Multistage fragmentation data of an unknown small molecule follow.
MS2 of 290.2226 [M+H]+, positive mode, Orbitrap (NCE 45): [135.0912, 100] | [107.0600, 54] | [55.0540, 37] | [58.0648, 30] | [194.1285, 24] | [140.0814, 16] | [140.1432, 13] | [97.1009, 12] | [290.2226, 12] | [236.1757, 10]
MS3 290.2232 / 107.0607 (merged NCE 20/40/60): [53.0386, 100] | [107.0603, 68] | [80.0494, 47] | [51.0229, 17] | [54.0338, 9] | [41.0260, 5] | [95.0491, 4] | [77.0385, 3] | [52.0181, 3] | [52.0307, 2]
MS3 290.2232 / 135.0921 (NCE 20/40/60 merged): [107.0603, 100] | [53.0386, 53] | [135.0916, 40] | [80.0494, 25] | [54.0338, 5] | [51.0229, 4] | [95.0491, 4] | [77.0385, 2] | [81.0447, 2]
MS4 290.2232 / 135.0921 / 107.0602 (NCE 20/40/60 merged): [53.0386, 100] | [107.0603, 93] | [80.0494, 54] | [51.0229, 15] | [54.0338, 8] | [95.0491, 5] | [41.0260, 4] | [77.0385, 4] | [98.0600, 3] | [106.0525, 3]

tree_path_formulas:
C17H28N3O+, minus C11H21NO gives C6H7N2+
C17H28N3O+, minus C9H17NO gives C8H11N2+, minus C2H4 gives C6H7N2+
Q: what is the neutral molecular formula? C17H27N3O. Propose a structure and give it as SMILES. CN(CC1CCCCC1)C(=O)Cn1cc(C2CCC2)cn1.
